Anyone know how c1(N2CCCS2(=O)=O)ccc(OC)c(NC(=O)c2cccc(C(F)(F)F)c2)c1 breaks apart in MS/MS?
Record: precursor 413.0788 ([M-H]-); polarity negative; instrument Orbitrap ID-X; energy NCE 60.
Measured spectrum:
strong (>30%): 161.0348 306.0613
medium (5-30%): 63.9619 [O2S-] 145.0263 187.0504 307.0690 321.0846 [C16H12F3N2O2-] 333.0848 [C17H12F3N2O2-]
weak (<5%): 277.0585 280.0582 289.0586 305.0535
